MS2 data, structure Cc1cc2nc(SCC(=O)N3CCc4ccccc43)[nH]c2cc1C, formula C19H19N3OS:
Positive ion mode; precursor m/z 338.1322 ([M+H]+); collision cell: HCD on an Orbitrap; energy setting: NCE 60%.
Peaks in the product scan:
118.065: 0.05
120.080: 0.05
132.080: 0.33
147.091: 0.26
150.037: 0.06
177.048: 1.00
191.063: 0.74
219.059: 0.32
